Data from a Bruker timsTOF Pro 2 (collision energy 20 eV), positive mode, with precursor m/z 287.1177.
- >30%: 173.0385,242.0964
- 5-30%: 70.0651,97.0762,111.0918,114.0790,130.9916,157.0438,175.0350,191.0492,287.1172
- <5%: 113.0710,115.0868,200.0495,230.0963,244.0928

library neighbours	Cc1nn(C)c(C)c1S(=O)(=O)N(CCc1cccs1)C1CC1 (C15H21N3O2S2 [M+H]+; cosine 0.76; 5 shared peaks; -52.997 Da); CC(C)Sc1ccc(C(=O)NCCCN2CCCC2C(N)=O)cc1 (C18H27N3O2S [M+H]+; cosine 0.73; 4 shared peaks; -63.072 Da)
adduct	[M+H]+
candidate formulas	C11H24ClO4P (+1.2 ppm), C11H18N4O3S (+1.6 ppm), C14H14F4N2 (+3.9 ppm), C8H17ClF2N6O (-5.7 ppm), C10H22O7S (+6.3 ppm); 32 CHNOPSFCl formulas within 10 ppm
formula	C11H18N4O3S
smiles	CC(C)n1cc(S(=O)(=O)N(CC(N)=O)C2CC2)cn1
